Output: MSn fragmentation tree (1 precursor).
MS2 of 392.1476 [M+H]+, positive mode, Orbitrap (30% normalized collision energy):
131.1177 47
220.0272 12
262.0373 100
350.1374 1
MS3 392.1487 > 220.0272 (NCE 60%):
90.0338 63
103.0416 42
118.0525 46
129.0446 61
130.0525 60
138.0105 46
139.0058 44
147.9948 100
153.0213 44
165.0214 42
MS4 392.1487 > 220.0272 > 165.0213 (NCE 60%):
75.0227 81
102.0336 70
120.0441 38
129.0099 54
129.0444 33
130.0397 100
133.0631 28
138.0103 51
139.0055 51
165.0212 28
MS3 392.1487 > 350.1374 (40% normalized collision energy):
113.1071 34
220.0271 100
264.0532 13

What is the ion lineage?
C18H23ClN5O3+ -(C8H16N2O2)-> C10H7ClN3O+ -(C2HNO)-> C8H6ClN2+
C18H23ClN5O3+ -(C2H2O)-> C16H21ClN5O2+
Question: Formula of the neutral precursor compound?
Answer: C18H22ClN5O3
Question: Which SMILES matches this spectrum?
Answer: CC(=O)Nc1c(C(=O)N2CCN(CCO)CC2)cnn1-c1ccccc1Cl
